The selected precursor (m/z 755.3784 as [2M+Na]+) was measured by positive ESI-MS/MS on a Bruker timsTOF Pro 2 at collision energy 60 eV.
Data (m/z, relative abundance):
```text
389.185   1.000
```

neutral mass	366.1943
formula	C22H26N2O3
fragments	389.185 C22H26N2NaO3+
